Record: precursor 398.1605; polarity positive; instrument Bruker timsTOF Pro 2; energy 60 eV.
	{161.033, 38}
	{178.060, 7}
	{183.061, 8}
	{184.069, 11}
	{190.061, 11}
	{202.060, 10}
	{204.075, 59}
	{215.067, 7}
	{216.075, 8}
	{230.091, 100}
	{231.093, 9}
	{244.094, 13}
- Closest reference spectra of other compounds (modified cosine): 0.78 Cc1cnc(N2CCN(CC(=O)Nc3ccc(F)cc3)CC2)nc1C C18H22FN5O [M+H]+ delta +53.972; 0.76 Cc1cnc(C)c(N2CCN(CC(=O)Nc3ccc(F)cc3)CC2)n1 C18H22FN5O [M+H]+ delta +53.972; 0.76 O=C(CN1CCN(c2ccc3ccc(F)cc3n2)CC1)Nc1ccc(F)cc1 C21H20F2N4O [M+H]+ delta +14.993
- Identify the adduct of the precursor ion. [M+H]+
- Write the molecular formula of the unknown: C18H19F4N5O
- Fragment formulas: 216.075 C9H9F3N3+
- SMILES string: Cc1cc(C(F)(F)F)nc(N2CCN(CC(=O)Nc3ccc(F)cc3)CC2)n1
